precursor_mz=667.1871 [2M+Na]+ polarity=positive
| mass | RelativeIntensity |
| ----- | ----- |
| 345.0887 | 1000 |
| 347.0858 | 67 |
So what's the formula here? C15H18N2O4S
MS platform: Bruker timsTOF Pro 2
Collision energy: 20/40/60 eV combined
CCS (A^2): 255.0
